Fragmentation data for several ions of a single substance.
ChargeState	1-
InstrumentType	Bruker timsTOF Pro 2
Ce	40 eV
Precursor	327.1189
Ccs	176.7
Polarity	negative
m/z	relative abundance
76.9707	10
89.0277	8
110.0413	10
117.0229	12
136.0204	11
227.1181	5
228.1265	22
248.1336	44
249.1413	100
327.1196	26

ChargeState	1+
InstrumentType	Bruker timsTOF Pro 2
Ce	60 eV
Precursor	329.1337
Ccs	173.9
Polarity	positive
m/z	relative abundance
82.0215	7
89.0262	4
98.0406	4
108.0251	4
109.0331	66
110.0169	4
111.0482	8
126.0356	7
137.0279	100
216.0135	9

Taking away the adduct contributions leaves 328.1262 from 327.1189 as [M-H]-, 328.1264 from 329.1337 as [M+H]+.
So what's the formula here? C15H21FN2O3S
Fragment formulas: from the [M-H]- precursor, 249.1413 C14H18FN2O-; 248.1336 C14H17FN2O-; 228.1265 C14H16N2O-; 136.0204 C7H3FNO-; 110.0413 C6H5FN-
Can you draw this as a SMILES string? CCC1CCCCN1C(=O)c1ccc(F)c(NS(C)(=O)=O)c1
